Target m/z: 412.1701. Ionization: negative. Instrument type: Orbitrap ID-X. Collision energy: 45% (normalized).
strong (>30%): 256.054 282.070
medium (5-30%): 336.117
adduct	[M-H]-
neutral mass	413.1773
formula	C22H27N3O3S
fragments	336.117 C19H18N3OS-, 282.070 C15H12N3OS-
name	CD38 inhibitor 1
smiles	O=c1cc(NC2CCC(OCCOC)CC2)c2cc(-c3cncs3)ccc2n1C
